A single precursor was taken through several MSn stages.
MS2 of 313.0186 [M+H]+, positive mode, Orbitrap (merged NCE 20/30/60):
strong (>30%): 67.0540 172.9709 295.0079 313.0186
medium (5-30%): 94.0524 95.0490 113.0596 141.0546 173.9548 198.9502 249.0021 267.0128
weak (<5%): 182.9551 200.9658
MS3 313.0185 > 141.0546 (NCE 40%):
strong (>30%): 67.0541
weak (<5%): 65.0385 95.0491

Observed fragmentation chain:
C12H14BrN2O3+ -(C5H5BrN2)-> C7H9O3+
Q: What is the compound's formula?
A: C12H13BrN2O3
Q: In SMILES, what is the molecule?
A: O=C(O)C1CCC(C(=O)Nc2ccc(Br)cn2)C1
